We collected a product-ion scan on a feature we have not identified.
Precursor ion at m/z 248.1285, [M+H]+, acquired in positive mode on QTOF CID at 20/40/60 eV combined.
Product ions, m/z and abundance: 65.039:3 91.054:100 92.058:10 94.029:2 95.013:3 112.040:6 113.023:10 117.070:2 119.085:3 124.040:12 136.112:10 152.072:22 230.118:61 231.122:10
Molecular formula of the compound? C14H17NO3. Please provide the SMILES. O=C(O)C1CC1C(=O)NCCCc1ccccc1.
